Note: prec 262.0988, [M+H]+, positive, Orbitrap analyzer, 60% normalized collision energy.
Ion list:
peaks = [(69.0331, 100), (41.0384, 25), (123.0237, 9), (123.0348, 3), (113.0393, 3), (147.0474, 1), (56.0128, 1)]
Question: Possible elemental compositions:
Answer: C13H12FN3O2 (+0.6 ppm), C8H15F4N3S (-2.9 ppm), C8H13ClFN7 (+3.9 ppm); 9 CHNOPSFCl formulas within 5 ppm
Question: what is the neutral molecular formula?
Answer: C13H12FN3O2
Question: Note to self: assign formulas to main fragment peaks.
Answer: 69.0331 C4H5O+, 41.0384 C3H5+
Question: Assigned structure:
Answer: O=C(NCc1noc(-c2ccc(F)cc2)n1)C1CC1
